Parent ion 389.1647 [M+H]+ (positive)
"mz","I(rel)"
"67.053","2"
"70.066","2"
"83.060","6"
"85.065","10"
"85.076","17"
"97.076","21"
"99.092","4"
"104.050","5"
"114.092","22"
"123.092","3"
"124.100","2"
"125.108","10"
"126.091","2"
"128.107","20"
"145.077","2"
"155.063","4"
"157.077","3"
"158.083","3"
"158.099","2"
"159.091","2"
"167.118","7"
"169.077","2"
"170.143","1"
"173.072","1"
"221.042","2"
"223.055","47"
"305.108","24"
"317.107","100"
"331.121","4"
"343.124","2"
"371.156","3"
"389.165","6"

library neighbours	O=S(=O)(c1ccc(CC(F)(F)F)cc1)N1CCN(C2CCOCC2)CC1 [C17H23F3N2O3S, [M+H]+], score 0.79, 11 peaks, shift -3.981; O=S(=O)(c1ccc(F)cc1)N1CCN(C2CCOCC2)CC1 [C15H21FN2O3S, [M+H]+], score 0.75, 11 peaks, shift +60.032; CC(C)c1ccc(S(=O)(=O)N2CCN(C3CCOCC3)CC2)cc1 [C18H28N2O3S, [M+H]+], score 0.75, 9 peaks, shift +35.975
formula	C19H24N4O3S
precursor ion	C19H25N4O3S+
smiles	O=S(=O)(c1cnc(-c2ccccc2)nc1)N1CCN(C2CCOCC2)CC1
instrument	Bruker timsTOF Pro 2
collision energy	40 eV
ccs	197.8
